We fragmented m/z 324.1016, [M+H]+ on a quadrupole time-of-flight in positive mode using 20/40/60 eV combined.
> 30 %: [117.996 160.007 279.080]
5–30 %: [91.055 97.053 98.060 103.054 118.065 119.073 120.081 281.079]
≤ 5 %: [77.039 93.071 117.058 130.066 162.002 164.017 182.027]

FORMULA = C14H17N3O4S
FRAGMENTS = 279.080 C13H15N2O3S+, 160.007 C5H6NO3S+, 117.996 C3H4NO2S+
RDBE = 8
NAME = 2-(3,5-dimethyl-1,2-oxazole-4-sulfonamido)-3-phenylpropanamide
SMILES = Cc1noc(C)c1S(=O)(=O)NC(Cc1ccccc1)C(N)=O
